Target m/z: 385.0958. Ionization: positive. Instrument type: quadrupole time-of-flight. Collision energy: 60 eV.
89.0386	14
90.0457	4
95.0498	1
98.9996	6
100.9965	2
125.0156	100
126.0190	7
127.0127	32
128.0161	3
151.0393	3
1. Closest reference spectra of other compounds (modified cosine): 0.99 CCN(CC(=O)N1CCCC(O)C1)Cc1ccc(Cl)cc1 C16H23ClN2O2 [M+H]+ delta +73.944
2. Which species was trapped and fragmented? [M+H]+
3. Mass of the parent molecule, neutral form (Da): 384.0877
4. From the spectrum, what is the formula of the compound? C20H17ClN2O4
5. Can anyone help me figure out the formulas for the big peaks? 125.0156 C7H6Cl+; 89.0386 C7H5+
6. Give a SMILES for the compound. COc1ccc(C(=O)Nc2ccc(=O)n(Cc3ccccc3Cl)c2)c(O)c1
